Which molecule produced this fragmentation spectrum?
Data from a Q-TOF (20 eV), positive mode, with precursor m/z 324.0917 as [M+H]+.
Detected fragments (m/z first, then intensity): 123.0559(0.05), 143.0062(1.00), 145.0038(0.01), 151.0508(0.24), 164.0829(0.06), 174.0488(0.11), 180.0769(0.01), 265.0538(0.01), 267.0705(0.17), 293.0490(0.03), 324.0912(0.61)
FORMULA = C15H15ClFN3O2
SMILES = c1(F)cc(CN(C)C(=O)c2nc(C)c(C)[nH]c2=O)ccc1Cl
